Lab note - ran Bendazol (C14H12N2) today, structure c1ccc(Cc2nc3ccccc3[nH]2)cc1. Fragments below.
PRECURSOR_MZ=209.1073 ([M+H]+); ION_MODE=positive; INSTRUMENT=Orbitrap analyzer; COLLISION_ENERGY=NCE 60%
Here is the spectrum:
| 65.038 | 4.6 |
| 91.054 | 89.3 |
| 92.049 | 2.4 |
| 104.049 | 17.8 |
| 131.060 | 100.0 |
| 209.108 | 9.6 |
